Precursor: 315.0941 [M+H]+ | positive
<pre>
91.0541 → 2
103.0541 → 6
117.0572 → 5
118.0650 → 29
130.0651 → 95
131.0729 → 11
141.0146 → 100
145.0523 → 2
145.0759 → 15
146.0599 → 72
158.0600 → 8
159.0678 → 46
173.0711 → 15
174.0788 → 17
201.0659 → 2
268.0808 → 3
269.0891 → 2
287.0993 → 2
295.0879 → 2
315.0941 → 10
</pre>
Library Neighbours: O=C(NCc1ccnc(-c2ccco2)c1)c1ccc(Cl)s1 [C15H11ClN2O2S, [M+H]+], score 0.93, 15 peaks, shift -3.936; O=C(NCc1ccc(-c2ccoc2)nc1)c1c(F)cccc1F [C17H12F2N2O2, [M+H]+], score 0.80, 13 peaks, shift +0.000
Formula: C17H12F2N2O2
Precursor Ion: C17H13F2N2O2+
Fragments: 159.0678 C10H9NO+; 146.0599 C9H8NO+; 141.0146 C7H3F2O+; 130.0651 C9H8N+; 118.0650 C8H8N+
Rdbe: 12
Smiles: O=C(NCc1ccnc(-c2ccco2)c1)c1c(F)cccc1F
Instrument: Orbitrap ID-X
Collision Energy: 60% (normalized)
